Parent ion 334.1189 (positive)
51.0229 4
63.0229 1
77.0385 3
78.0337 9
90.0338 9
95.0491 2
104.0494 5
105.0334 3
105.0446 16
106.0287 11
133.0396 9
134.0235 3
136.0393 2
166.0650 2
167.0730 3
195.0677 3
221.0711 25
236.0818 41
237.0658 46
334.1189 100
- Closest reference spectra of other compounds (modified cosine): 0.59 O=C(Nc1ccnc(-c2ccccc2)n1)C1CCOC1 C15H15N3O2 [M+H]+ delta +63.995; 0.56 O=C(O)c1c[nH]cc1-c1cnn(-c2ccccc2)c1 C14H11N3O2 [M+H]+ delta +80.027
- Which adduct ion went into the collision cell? [M+H]+
- Computed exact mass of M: 333.1113
- What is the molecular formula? C19H15N3O3
- Give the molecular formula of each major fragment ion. 236.0818 C14H10N3O+; 106.0287 C6H4NO+; 105.0446 C6H5N2+; 90.0338 C6H4N+; 51.0229 C4H3+
- Substructures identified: benzene ring
- Suggested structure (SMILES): c1ccc(-c2nc3cc(-c4noc(C5CCOC5)n4)ccc3o2)cc1
- Name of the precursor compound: 5-[5-(OXOLAN-3-YL)-1,2,4-OXADIAZOL-3-YL]-2-PHENYL-1,3-BENZOXAZOLE
- Instrument: Orbitrap ID-X, MSn scans merged into one pseudo-MS2
- Which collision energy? merged NCE 20/40/60
